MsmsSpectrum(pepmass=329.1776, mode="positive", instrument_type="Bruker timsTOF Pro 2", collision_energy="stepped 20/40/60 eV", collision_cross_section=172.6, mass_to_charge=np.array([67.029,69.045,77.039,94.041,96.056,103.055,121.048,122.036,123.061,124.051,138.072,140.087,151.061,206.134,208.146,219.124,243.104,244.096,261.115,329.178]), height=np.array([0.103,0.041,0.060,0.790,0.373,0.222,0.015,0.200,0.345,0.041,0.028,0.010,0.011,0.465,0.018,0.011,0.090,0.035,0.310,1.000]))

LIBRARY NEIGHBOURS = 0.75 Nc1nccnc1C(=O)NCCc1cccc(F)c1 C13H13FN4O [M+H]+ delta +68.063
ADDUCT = [M+H]+
FORMULA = C18H21FN4O
FRAGMENTS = 261.115 C13H14FN4O+, 206.134 C13H17FN+, 123.061 C8H8F+
RDBE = 10
SMILES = Nc1nccnc1C(=O)N(CCc1cccc(F)c1)C1CCCC1
NAME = 3-amino-N-cyclopentyl-N-[2-(3-fluorophenyl)ethyl]pyrazine-2-carboxamide
